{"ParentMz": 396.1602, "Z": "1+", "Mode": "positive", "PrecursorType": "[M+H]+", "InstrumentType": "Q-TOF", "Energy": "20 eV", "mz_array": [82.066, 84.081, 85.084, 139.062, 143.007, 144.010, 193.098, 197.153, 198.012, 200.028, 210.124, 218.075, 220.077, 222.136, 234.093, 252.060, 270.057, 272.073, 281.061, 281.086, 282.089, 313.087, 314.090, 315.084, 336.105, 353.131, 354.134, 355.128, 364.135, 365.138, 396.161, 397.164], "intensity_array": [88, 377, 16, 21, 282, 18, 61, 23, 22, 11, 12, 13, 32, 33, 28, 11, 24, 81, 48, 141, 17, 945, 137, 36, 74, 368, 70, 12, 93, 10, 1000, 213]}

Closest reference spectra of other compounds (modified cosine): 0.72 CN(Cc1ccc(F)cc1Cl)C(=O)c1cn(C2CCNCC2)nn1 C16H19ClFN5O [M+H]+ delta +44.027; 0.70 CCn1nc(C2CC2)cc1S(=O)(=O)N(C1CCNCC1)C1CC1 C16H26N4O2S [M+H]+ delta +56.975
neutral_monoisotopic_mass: 395.1524
Possible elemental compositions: C19H27ClN3O2P (0.0 ppm), C20H27Cl2N3O (-0.5 ppm), C18H23ClFN5O2 (+1.2 ppm), C17H31FNO2PS2 (+2.9 ppm); 112 CHNOPSFCl formulas within 10 ppm
Assigned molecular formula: C18H23ClFN5O2
Enter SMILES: COCCN(Cc1ccc(F)cc1Cl)C(=O)c1cn(C2CCNCC2)nn1
